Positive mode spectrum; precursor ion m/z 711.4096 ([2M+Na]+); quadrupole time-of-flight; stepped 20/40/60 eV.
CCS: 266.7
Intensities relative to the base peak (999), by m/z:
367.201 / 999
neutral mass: 344.2100
formula: C20H28N2O3
rdbe: 8
